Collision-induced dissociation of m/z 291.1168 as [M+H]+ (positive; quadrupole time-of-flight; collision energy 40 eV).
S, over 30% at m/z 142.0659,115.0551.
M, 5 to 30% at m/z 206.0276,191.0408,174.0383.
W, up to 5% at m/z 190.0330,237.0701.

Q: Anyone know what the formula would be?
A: C15H18N2O2S
Q: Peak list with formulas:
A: 206.0276 C10H8NO2S+, 190.0330 C10H8NOS+, 142.0659 C10H8N+
Q: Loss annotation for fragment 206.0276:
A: C5H11N
Q: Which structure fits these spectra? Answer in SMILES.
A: n1cc(C)cc2cccc(S(=O)(=O)N(C)CC3CC3)c12
